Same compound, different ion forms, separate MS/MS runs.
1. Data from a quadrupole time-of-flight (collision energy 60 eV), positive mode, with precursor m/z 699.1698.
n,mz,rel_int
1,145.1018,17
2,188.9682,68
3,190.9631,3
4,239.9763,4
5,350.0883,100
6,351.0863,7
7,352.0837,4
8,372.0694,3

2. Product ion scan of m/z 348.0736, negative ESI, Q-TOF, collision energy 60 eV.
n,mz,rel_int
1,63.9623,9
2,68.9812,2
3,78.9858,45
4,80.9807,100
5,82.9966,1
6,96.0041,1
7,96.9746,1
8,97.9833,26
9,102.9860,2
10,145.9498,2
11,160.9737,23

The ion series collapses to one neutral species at 349.0813 from 699.1698 as [2M+H]+; 349.0809 from 348.0736 as [M-H]-.
Best-fit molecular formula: C17H19NO3S2
Annotate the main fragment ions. from the [2M+H]+ precursor, 350.0883 C17H20NO3S2+; 188.9682 C6H5O3S2+; 145.1018 C11H13+
Identify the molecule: N-[2-(2,3-dihydro-1H-inden-1-yl)ethyl]-5-methanesulfonylthiophene-2-carboxamide
Deduced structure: N(CCC1CCc2ccccc21)C(=O)c1ccc(S(C)(=O)=O)s1
